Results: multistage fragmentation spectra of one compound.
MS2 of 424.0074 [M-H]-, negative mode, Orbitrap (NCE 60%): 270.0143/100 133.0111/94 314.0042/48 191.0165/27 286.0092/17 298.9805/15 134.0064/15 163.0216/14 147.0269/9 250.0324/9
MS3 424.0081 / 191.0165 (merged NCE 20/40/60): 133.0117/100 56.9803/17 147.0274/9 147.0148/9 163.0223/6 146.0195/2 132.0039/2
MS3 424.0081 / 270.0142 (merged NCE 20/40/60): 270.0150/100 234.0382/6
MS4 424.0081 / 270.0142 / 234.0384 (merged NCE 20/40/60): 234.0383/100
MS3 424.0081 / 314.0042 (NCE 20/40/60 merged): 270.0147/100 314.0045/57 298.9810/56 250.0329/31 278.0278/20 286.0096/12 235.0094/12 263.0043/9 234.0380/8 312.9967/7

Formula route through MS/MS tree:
C18H15ClNO5S2-, minus C8H8ClNO3S gives C10H7O2S-
Formula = C18H16ClNO5S2
Smiles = COC(=O)c1sc2ccccc2c1S(=O)(=O)Nc1cc(C)c(Cl)cc1OC
